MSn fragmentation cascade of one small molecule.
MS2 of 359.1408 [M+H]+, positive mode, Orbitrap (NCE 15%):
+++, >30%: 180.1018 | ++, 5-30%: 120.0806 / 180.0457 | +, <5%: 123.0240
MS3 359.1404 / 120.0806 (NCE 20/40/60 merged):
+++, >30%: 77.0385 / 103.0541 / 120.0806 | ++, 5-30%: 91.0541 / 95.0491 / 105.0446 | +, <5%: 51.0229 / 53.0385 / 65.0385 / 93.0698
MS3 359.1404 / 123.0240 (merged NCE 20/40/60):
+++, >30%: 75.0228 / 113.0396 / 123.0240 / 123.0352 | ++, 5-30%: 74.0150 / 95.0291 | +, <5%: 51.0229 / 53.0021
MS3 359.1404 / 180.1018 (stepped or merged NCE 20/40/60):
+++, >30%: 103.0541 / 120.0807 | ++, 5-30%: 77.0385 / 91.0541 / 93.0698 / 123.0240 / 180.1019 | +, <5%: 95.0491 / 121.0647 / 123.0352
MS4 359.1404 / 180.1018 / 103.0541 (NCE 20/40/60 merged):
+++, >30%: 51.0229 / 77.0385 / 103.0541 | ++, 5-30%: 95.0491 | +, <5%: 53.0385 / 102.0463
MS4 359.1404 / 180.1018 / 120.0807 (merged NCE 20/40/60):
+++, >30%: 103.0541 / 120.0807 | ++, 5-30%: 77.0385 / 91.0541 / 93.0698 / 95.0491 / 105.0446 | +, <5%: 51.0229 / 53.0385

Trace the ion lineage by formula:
C19H20FN2O4+, minus C11H10FNO4 gives C8H10N+
C19H20FN2O4+, minus C12H16N2O3 gives C7H4FO+
C19H20FN2O4+, minus C9H6FNO2 gives C10H14NO2+, minus C2H7NO2 gives C8H7+
C19H20FN2O4+, minus C9H6FNO2 gives C10H14NO2+, minus C2H4O2 gives C8H10N+
{"formula": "C19H19FN2O4", "smiles": "c1cc(C(=O)NCC(=O)NC(Cc2ccccc2)C(=O)OC)ccc1F"}
